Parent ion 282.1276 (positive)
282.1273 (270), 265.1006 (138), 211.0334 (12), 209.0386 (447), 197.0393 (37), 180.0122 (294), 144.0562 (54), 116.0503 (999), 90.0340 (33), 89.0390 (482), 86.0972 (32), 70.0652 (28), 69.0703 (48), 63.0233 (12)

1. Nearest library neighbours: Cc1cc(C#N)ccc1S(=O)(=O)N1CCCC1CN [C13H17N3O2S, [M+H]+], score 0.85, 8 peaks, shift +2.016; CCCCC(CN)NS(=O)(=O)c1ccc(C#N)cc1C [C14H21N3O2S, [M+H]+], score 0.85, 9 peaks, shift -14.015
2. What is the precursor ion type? [M+H]+
3. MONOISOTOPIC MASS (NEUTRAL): 281.1198
4. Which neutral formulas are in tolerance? C13H16F5N (+0.1 ppm), C21H15N (-0.4 ppm), C13H19N3O2S (+1.9 ppm), C8H14F3N7O (-3.1 ppm), C12H21ClFNO3 (+3.3 ppm); 20 CHNOPSFCl formulas within 10 ppm
5. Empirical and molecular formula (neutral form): C13H19N3O2S
6. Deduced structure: CCCC(N)CNS(=O)(=O)c1cc(C#N)ccc1C
7. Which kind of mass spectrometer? Bruker timsTOF Pro 2
8. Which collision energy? stepped 20/40/60 eV
9. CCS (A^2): 173.3
